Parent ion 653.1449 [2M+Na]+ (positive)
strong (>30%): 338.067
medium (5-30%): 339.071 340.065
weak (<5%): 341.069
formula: C16H14ClN3O2
precursor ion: C32H28Cl2N6NaO4+
instrument: Bruker timsTOF Pro 2
collision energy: 40 eV
ccs: 236.1
